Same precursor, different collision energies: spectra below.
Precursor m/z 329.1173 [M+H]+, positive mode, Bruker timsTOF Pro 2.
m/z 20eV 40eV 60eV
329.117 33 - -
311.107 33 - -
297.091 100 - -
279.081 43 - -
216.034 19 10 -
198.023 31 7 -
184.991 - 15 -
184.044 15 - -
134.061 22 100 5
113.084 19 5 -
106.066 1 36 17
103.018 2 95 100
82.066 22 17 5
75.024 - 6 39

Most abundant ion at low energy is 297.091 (C13H17N2O4S+); at high energy it is 103.018 (C7H3O+).
Q: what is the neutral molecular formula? C14H20N2O5S. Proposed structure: CNC(=O)c1ccc(S(=O)(=O)N2CC(OC)CC2CO)cc1. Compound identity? 4-{[(2S,4R)-2-(hydroxymethyl)-4-methoxypyrrolidin-1-yl]sulfonyl}-N-methylbenzamide.
